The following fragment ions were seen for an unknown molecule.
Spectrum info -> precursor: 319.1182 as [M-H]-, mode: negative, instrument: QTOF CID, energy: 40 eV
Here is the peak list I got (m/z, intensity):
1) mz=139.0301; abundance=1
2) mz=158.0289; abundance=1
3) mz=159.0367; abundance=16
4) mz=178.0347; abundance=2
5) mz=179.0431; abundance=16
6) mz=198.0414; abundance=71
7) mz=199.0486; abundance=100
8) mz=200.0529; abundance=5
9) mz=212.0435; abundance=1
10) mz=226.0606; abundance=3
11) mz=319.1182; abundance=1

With [M-H]- as the ion type, we get M = 319.1182 + 1.0073 = 320.1255.
With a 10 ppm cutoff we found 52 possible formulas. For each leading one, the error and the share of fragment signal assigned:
C11H13FN10O -1.0 ppm, 97%
C16H15F3N4 +1.9 ppm, 97%
C8H19F3N6O2S +3.9 ppm, 92%
Candidate C16H15F3N4 preferred (+1.9 ppm, RDBE 10); candidates such as C11H13FN10O achieve the same coverage only with more heteroatom kinds.
Explained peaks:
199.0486 C9H6F3N2-, loss of C7H8N2
198.0414 C9H5F3N2-, loss of C7H9N2
179.0431 C9H5F2N2-, loss of C7H9FN2
159.0367 C9H4FN2-, loss of C7H10F2N2
Pieces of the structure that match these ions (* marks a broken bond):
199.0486 *Cc1nc2cc(C(F)(F)F)ccc2[nH]1
198.0414 *Cc1nc2cc(C(F)(F)F)ccc2[nH]1
Our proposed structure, CN(Cc1ccncc1)Cc1nc2cc(C(F)(F)F)ccc2[nH]1, matches the formula C16H15F3N4.
